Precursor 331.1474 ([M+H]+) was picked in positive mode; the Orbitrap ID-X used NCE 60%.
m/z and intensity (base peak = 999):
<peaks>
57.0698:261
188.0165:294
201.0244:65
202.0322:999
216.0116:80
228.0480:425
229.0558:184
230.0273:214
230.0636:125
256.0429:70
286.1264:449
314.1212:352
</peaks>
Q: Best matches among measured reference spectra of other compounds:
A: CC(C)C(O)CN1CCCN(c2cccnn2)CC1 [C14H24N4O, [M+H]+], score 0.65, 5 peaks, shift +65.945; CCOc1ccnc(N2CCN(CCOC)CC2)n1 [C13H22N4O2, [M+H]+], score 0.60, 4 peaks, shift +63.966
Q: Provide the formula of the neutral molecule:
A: C18H22N2O2S
Q: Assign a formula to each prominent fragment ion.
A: 286.1264 C17H20NOS+; 228.0480 C13H10NOS+; 202.0322 C11H8NOS+
Q: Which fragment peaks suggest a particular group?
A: 57.0698 = butyl cation
Q: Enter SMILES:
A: CC(C)(C)C1CCc2c(sc3c2C(=O)NC(c2ccco2)N3)C1
